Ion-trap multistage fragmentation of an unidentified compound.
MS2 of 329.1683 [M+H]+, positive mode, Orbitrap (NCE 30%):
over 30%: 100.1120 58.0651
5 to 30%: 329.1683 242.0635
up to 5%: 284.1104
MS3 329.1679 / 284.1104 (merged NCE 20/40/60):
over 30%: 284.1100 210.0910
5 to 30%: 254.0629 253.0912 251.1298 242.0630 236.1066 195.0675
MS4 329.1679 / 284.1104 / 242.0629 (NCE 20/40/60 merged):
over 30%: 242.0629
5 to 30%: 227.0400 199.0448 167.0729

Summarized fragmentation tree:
C19H25N2OS+, minus C2H7N gives C17H18NOS+, minus C3H6 gives C14H12NOS+
{"formula": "C19H24N2OS", "class": "Benzothiazines / Phenothiazines", "smiles": "c1(OC)ccc2c(c1)N(CC(C)CN(C)C)c1ccccc1S2", "name": "Levomepromazine"}
